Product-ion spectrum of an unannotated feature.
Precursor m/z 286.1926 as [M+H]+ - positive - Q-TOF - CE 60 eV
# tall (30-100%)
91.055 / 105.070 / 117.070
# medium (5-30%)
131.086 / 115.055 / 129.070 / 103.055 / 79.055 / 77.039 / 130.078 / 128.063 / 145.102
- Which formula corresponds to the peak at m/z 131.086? C10H11+
- Notable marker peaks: 77.039 = phenyl
- Candidate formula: C17H23N3O
- Functional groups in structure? tertiary amine; benzene ring
- Structure, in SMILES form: Cc1noc(CN2CCCC(C)(c3ccccc3)CC2)n1
